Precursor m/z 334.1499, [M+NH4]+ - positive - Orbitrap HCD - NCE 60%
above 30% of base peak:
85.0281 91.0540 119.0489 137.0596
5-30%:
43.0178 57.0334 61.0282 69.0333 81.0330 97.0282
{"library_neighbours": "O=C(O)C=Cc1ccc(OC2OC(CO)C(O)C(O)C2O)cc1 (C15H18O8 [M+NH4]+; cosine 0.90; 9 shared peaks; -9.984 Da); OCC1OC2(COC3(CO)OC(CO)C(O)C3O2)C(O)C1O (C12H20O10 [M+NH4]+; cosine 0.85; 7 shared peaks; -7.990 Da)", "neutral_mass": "316.1158", "candidate_formulas": "C14H20O8 (+0.8 ppm), C16H17FN4S (+0.9 ppm), C13H18F2N4OS (-2.7 ppm); 23 CHNOPSFCl formulas within 5 ppm", "formula": "C14H20O8", "np_class": "Shikimates and Phenylpropanoids > Phenylethanoids (C6-C2) > Phenylethanoids", "name": "2-Hydroxy-4-(2-hydroxyethyl)phenyl-beta-D-glucopyranoside", "smiles": "OCCc1ccc(OC2OC(CO)C(O)C(O)C2O)c(O)c1", "reported_from": "Olea europaea"}
